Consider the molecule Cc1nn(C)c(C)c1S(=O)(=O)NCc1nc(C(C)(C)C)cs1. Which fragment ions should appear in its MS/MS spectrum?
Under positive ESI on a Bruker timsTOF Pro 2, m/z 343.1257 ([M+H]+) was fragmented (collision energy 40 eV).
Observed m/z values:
#Ion m/z | Relative intensity
93.0704 | 5
99.0271 | 5
108.0813 | 3
109.0771 | 9
111.0923 | 29
113.0425 | 15
125.0716 | 6
127.0586 | 5
139.0454 | 3
154.0690 | 100
173.0387 | 64
233.0423 | 7
